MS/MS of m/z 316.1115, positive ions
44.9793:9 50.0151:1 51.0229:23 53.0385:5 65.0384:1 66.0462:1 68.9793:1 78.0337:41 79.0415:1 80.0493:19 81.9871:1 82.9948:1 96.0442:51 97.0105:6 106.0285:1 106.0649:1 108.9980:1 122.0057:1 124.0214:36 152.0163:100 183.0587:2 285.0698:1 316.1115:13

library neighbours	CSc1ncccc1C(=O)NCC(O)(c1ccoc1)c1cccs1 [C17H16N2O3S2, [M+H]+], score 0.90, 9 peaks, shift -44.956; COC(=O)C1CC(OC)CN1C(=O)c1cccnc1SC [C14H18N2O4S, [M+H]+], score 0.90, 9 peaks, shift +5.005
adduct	[M+H]+
formula	C16H17N3O2S
fragments	152.0163 C7H6NOS+, 124.0214 C6H6NS+, 78.0337 C5H4N+
smiles	CNC(=O)Cc1ccc(NC(=O)c2cccnc2SC)cc1
instrument	Orbitrap ID-X, MSn scans merged into one pseudo-MS2
collision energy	merged NCE 15/20/30/40/60
